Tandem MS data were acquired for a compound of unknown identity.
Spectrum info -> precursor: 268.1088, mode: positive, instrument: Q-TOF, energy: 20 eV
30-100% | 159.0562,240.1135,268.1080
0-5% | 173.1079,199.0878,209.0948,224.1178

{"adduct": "[M+H-NH3]+", "formula": "C15H16N4O2", "smiles": "Cn1nc(C(=O)N2CC3CC2(C(N)=O)C3)c2ccccc21"}
